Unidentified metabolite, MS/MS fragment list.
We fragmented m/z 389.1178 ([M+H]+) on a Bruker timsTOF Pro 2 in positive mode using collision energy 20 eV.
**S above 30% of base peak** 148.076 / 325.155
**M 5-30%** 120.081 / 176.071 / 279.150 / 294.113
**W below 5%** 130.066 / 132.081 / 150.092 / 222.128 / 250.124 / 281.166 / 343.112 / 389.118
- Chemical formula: C19H20N2O5S
- Structure, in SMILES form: CNC(=O)c1ccc(CS(=O)(=O)N2CCc3ccccc3C2C(=O)O)cc1
- So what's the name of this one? 2-{[4-(methylcarbamoyl)phenyl]methanesulfonyl}-1,2,3,4-tetrahydroisoquinoline-1-carboxylic acid
